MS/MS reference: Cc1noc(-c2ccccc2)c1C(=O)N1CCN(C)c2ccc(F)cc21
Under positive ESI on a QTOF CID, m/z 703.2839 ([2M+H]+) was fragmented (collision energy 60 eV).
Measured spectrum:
186.0543	1000
186.0452	166
165.0820	242
105.0354	87
105.0330	245
